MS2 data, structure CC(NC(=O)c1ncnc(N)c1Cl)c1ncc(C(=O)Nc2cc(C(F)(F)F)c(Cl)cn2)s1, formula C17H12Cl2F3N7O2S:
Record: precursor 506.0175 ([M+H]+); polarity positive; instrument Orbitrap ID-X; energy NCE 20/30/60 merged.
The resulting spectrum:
112.022:100 334.003:31 173.023:31 58.995:22 100.990:10 174.007:8 222.989:6 506.018:4 146.012:4 280.976:3 128.001:3 199.038:2
